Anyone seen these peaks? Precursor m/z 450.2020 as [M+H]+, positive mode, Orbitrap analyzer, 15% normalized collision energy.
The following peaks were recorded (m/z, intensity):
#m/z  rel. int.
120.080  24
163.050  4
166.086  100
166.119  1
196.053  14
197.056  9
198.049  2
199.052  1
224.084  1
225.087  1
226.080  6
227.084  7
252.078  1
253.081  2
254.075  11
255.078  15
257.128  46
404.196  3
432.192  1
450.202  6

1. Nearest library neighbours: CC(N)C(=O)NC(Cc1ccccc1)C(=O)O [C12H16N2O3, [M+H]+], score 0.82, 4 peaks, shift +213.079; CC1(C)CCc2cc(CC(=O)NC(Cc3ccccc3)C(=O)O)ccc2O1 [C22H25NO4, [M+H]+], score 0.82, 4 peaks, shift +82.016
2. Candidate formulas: C25H27N3O5 (-0.8 ppm), C31H25F2N (-1.7 ppm), C16H29F2N9S2 (-1.8 ppm), C12H32ClN9O5S (+2.6 ppm), C23H32NO6P (-4.5 ppm); 84 CHNOPSFCl formulas within 5 ppm
3. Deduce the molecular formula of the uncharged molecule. C25H27N3O5
4. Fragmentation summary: 257.128 C15H17N2O2+, 166.086 C9H12NO2+, 120.080 C8H10N+
5. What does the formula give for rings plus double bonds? 14
6. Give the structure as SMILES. O=C(NC(Cc1ccccc1)C(=O)O)C1CCC(Cn2c(=O)[nH]c3ccccc3c2=O)CC1
